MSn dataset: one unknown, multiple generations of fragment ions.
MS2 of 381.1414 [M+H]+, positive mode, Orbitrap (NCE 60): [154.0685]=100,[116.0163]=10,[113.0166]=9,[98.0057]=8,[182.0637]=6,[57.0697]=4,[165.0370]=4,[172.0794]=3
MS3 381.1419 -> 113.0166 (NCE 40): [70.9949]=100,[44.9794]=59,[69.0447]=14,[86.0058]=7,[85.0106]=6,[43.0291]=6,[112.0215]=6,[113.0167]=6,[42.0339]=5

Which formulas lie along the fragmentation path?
C17H25N4O2S2+ -(C13H20N2O2S)-> C4H5N2S+
FORMULA: C17H24N4O2S2
SMILES: CC(C)(C)c1nc(CC(=O)Nc2nc(CN3CCOCC3)cs2)cs1
